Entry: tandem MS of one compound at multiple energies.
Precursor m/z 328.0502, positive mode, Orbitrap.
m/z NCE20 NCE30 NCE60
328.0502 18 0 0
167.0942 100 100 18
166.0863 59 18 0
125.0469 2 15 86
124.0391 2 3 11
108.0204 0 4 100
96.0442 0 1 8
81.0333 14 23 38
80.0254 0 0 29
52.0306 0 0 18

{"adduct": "[M+H]+", "fragments": "167.0942 C9H13NO2+; 166.0863 C9H12NO2+; 125.0469 C6H7NO2+; 124.0391 C6H6NO2+; 81.0333 C5H5O+; 52.0306 C4H4+", "formula": "C15H15Cl2NO3", "smiles": "CC(C)NC(=O)c1ccc(COc2cc(Cl)ccc2Cl)o1"}
